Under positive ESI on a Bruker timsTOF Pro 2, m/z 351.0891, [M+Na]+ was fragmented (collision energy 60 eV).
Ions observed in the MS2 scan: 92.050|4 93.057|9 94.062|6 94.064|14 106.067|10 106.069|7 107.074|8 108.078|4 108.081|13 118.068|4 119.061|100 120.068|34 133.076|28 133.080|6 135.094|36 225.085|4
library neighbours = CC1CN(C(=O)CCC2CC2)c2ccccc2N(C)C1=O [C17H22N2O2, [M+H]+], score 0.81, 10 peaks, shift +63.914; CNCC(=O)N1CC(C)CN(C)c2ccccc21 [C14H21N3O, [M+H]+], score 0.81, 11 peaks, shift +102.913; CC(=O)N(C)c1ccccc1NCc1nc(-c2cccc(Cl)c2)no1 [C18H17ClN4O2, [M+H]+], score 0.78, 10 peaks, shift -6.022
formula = C16H16N4O2S
fragments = 133.076 C8H9N2+, 120.068 C7H8N2+, 119.061 C7H7N2+, 108.081 C7H10N+, 107.074 C7H9N+, 106.067 C7H8N+, 94.064 C6H8N+, 93.057 C6H7N+
smiles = c1(NCc2noc(-c3ccsc3)n2)ccccc1N(C)C(C)=O
